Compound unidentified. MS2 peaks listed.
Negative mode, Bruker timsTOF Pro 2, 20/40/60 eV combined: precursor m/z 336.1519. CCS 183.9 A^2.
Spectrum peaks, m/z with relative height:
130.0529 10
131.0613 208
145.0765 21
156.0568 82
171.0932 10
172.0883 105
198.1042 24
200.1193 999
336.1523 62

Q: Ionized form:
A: [M-H]-
Q: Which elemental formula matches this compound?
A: C20H20FN3O
Q: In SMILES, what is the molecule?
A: Cc1ccc2[nH]c(C3CCCN3C(=O)Cc3ccc(F)cc3)nc2c1
